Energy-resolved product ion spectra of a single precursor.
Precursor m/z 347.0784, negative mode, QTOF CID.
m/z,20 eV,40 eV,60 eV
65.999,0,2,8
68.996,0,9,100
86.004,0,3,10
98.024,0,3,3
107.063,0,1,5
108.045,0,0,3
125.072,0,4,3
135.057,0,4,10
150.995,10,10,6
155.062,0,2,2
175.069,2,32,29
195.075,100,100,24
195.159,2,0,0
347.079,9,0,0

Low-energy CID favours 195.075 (C7H10F3N2O-), whereas high-energy CID favours 68.996 (CF3-).
{"adduct": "[M-H]-", "fragments": "195.075 C7H10F3N2O-, 175.069 C7H9F2N2O-, 150.995 C8H4ClO-, 68.996 CF3-", "formula": "C15H16ClF3N2O2", "name": "1-[2-(3-chlorophenyl)acetyl]-N-(2,2,2-trifluoroethyl)pyrrolidine-2-carboxamide", "smiles": "O=C(NCC(F)(F)F)C1CCCN1C(=O)Cc1cccc(Cl)c1"}
